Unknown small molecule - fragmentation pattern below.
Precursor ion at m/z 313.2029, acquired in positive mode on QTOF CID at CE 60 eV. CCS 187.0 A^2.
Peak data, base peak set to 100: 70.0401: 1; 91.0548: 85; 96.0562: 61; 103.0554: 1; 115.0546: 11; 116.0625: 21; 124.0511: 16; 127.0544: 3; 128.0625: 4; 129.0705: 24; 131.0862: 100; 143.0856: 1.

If [M+H]+ is correct, the neutral compound is 313.2029 - 1.0073 = 312.1956 Da.
The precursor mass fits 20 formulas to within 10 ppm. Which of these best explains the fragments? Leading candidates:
C15H25FN4O2 -1.7 ppm, 89%
C18H24N4O +2.0 ppm, 99%
C16H29N2O2P -3.3 ppm, 63%
C11H21FN10 +6.9 ppm, 94%
C15H28N4OS -8.8 ppm, 87%
Fragment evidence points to C18H24N4O; deviation +2.0 ppm, 9 rings plus double bonds.
Top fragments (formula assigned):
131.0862 C10H11+, loss of C8H14N4O
129.0705 C10H9+, loss of C8H16N4O
128.0625 C10H8+, loss of C8H17N4O
124.0511 C5H6N3O+, loss of C13H19N
116.0625 C9H8+, loss of C9H17N4O
115.0546 C9H7+, loss of C9H18N4O
96.0562 C4H6N3+, loss of C14H19NO
91.0548 C7H7+, loss of C11H18N4O; benzyl/tropylium
Assign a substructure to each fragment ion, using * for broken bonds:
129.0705 *c1ccc2c(c1)C(*)CCC2
128.0625 *c1ccc2c(c1)C(*)CCC2
124.0511 *C(=O)CCc1nnc[nH]1
116.0625 *c1ccc(C(C)C)cc1*
What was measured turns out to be CC(C)c1ccc2c(c1)C(NC(=O)CCc1nnc[nH]1)CCC2, i.e. C18H24N4O.
